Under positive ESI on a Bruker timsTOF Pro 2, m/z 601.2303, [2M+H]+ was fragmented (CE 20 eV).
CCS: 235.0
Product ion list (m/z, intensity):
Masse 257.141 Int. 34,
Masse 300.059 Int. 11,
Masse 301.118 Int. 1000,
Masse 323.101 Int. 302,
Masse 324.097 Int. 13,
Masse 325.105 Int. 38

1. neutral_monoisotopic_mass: 300.1110
2. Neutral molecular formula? C16H16N2O4
3. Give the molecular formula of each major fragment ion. 301.118 C16H17N2O4+
